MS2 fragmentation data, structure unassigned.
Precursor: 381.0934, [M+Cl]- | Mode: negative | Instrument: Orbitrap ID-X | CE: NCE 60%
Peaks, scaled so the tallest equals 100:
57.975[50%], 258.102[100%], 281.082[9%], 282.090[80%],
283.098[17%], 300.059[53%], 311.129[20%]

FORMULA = C20H18N4S
SMILES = CCNC(=S)Nc1ccc(-c2nccc3c2[nH]c2ccccc23)cc1
